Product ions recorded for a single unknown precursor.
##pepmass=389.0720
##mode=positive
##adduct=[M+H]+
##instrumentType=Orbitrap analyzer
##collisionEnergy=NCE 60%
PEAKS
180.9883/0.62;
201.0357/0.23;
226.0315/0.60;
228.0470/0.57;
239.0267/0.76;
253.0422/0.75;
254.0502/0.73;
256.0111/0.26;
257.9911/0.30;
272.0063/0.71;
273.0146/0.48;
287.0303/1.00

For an [M+H]+ ion, the uncharged species has mass 389.0720 - 1.0073 = 388.0647 Da.
Accurate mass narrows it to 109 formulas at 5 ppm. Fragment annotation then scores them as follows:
C10H19ClFN6O3PS -0.6 ppm, 93%
C11H19Cl2FN6O2S -1.0 ppm, 100%
C11H17N8O2PS2 -1.6 ppm, 100%
C17H16N4O3S2 -4.3 ppm, 100%
Candidate C17H16N4O3S2 preferred (-4.3 ppm, RDBE 12); candidates such as C11H17N8O2PS2 achieve the same coverage only with more heteroatom kinds.
Breaking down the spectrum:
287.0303 C14H11N2OS2+, loss of C3H6N2O2
273.0146 C13H9N2OS2+, loss of C4H8N2O2
272.0063 C13H8N2OS2+, loss of C4H9N2O2
257.9911 C12H6N2OS2+, loss of C5H11N2O2
180.9883 C7H5N2S2+, loss of C10H12N2O3
Pieces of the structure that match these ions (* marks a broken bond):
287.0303 *CSc1ncnc2scc(-c3cccc(OC)c3)c12
273.0146 *Sc1ncnc2scc(-c3cccc(OC)c3)c12
272.0063 *Sc1ncnc2scc(-c3cccc(OC)c3)c12
257.9911 *Oc1cccc(-c2csc3ncnc(S*)c23)c1
Best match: O=C(CSc1ncnc2scc(-c3cccc(OC)c3)c12)NC(=O)NC [C17H16N4O3S2]
